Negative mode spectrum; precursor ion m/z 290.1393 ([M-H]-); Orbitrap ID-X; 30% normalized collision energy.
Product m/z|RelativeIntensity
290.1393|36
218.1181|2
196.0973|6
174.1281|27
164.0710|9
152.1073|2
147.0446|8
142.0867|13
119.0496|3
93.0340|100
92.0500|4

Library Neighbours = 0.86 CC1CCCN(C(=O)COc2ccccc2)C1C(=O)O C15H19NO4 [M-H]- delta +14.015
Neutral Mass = 291.1471
Formula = C16H21NO4
Rdbe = 7
Smiles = CC(Oc1ccccc1)C(=O)N1CCC(CC(=O)O)CC1
